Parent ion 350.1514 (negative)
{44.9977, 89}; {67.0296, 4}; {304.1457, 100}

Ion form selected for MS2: [M+HCOO]-. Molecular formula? C19H19N3O. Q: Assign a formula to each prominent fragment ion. 304.1457 C19H18N3O-, 67.0296 C3H3N2-. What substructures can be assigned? amide, benzene ring, imidazole. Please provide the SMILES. O=C(NCCCn1ccnc1)c1ccc(-c2ccccc2)cc1. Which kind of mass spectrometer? Orbitrap ID-X. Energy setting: NCE 20%.
